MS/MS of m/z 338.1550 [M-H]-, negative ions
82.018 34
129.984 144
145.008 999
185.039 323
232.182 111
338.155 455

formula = C16H25N3O3S
fragments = 185.039 C7H9N2O2S-, 145.008 C4H5N2O2S-, 129.984 C3H2N2O2S-
smiles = N(C(=O)CS(=O)(=O)c1nccn1C1CC1)C1CCCCCCC1
name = N-cyclooctyl-2-[(1-cyclopropyl-1H-imidazol-2-yl)sulfonyl]acetamide
instrument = Bruker timsTOF Pro 2
collision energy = stepped 20/40/60 eV
ccs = 181.9
